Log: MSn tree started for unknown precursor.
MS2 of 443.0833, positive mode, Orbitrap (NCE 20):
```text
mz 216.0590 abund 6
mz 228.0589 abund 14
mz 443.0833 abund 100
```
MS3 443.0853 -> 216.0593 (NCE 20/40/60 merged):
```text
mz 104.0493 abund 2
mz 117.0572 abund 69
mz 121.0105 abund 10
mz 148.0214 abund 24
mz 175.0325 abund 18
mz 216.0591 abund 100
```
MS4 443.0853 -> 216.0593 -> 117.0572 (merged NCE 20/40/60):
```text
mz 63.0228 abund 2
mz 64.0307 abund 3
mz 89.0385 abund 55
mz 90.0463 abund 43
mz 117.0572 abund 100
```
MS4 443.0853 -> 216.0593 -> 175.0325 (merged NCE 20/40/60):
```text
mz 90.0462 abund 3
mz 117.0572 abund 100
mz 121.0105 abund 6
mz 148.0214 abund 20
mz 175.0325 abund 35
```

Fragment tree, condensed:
C20H19N4O4S2+ -(C9H9NO4S)-> C11H10N3S+ -(C2H3N)-> C9H7N2S+
ADDUCT: [M+H]+
FORMULA: C20H18N4O4S2
SMILES: Cc1nn2c(CNS(=O)(=O)c3ccc4c(c3)OCCO4)c(-c3ccccc3)nc2s1
NAME: N-({2-METHYL-6-PHENYLIMIDAZO[2,1-B][1,3,4]THIADIAZOL-5-YL}METHYL)-2,3-DIHYDRO-1,4-BENZODIOXINE-6-SULFONAMIDE
